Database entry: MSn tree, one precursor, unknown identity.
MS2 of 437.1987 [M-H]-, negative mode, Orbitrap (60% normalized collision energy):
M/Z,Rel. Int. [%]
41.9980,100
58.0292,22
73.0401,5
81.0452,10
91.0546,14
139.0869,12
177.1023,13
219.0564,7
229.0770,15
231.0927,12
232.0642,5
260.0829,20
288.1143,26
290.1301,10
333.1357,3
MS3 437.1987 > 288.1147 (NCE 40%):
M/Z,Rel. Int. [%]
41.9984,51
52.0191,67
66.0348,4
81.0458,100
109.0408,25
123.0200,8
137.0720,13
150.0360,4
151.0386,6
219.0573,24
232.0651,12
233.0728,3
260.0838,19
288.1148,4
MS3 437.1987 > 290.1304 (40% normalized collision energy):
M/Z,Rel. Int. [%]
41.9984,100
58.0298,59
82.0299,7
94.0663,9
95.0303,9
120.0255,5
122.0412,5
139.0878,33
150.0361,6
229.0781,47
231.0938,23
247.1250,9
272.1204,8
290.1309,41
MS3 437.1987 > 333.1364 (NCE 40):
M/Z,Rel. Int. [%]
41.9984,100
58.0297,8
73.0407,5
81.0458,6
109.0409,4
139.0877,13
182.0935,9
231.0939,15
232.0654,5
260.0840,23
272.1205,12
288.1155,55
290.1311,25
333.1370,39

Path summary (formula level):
C24H26FN4O3- -(C6H10FNO2)-> C18H16N3O-
C24H26FN4O3- -(C8H8)-> C16H18FN4O3-
Q: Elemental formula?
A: C24H27FN4O3
Q: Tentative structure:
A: O=C(CN1CCC2(CC1)NC(=O)N(Cc1ccc(F)cc1)C2=O)NCCc1ccccc1
